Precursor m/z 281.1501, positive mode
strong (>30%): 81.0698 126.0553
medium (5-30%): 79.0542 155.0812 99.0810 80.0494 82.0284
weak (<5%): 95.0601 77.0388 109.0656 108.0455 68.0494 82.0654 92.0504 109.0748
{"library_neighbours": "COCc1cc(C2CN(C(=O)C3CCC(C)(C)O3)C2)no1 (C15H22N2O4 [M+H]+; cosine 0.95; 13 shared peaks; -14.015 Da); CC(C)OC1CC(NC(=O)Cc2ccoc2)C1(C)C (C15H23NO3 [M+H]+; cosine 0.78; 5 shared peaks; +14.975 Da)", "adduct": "[M+H]+", "neutral_mass": "280.1423", "candidate_formulas": "C14H26ClFS (+0.2 ppm), C14H20N2O4 (+1.8 ppm), C11H21FN2O5 (-2.2 ppm), C12H25FN2S2 (-5.3 ppm); 18 CHNOPSFCl formulas within 10 ppm", "formula": "C14H20N2O4", "precursor_ion": "C14H21N2O4+", "fragments": "155.0812 C7H11N2O2+; 126.0553 C6H8NO2+; 99.0810 C6H11O+; 81.0698 C6H9+; 79.0542 C6H7+", "groups": "amide, alcohol", "smiles": "CC1(C)CCC(C(=O)N2CC(c3cc(CO)on3)C2)O1", "instrument": "Bruker timsTOF Pro 2", "collision_energy": "40 eV", "ccs": "168.2"}
